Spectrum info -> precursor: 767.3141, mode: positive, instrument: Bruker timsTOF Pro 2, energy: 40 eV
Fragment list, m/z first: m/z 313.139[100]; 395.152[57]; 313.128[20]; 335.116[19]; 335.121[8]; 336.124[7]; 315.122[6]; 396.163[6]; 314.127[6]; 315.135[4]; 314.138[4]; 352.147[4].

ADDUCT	[2M+Na]+
FORMULA	C19H24N4O2S
PRECURSOR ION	C38H48N8NaO4S2+
NAME	{3-methyl-2-[(1-phenyl-4,5,6,7-tetrahydro-1H-1,3-benzodiazol-2-yl)sulfanyl]butanoyl}urea
SMILES	CC(C)C(Sc1nc2c(n1-c1ccccc1)CCCC2)C(=O)NC(N)=O
